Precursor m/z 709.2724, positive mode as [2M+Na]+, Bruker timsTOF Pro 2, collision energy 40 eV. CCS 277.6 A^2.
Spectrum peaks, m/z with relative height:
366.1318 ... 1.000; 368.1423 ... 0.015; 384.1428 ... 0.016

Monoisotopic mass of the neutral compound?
343.1420
MolecularFormula:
C19H21NO5
Assigned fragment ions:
366.1318 C19H21NNaO5+
